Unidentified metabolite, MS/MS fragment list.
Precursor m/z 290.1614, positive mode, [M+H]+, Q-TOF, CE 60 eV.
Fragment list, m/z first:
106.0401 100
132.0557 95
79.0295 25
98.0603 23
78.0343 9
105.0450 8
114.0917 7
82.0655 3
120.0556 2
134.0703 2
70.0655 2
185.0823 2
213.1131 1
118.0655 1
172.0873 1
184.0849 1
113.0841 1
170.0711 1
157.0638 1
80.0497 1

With [M+H]+ as the ion type, we get M = 290.1614 - 1.0073 = 289.1541.
How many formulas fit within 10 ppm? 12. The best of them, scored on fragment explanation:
C14H19N5O2 +0.9 ppm, 100%
C11H20FN5O3 -3.1 ppm, 26%
C9H20ClN9 +3.8 ppm, 26%
C12H24N3O3P -4.9 ppm, 26%
C12H18F3N5 +9.3 ppm, 64%
On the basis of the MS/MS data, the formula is C14H19N5O2 (+0.9 ppm; 8 rings and double bonds).
Top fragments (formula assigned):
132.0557 C7H6N3+, loss of C7H14N2O2
114.0917 C6H12NO+, loss of C8H8N4O
105.0450 C6H5N2+, loss of C8H15N3O2
98.0603 C5H8NO+, loss of C9H12N4O
82.0655 C5H8N+, loss of C9H12N4O2
78.0343 C5H4N+, loss of C9H16N4O2
Answer: C14H19N5O2, COCC1(C(N)=O)CCCN1Cc1cn2cccnc2n1
